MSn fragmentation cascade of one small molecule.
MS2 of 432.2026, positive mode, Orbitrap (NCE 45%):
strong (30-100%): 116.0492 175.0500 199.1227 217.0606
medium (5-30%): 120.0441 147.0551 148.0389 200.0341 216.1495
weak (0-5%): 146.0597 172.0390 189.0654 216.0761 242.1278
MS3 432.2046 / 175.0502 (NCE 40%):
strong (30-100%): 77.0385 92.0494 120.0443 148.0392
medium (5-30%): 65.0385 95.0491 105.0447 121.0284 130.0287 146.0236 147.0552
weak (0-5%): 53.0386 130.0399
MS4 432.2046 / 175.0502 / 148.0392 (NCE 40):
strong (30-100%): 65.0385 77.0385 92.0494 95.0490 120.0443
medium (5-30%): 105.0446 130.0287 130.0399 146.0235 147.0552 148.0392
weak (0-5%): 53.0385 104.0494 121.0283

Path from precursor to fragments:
C24H26N5O3+, minus C15H19N3O gives C9H7N2O2+, minus CHN gives C8H6NO2+
1. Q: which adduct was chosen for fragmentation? [M+H]+
2. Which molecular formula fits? C24H25N5O3
3. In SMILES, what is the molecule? N#Cc1ccc(CN2CCC(NC(=O)CC3NC(=O)c4ccccc4NC3=O)CC2)cc1
